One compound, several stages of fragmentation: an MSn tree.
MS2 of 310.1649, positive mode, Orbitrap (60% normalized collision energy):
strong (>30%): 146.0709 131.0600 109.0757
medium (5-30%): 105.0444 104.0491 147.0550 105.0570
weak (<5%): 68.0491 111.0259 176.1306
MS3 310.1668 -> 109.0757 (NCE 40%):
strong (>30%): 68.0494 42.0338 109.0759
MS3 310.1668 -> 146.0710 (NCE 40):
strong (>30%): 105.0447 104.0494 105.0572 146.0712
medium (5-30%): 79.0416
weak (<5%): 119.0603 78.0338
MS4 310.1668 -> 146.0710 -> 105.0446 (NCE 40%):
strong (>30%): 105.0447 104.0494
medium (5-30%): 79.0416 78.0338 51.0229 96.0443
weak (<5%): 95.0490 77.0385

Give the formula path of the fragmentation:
C17H20N5O+ -(C11H11N3O)-> C6H9N2+
C17H20N5O+ -(C9H12N2O)-> C8H8N3+ -(C2H3N)-> C6H5N2+
Note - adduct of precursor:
[M+H]+
Molecular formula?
C17H19N5O
Enter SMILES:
Cc1nn(C)cc1Cc1nc(C2(c3ccncc3)CCC2)no1
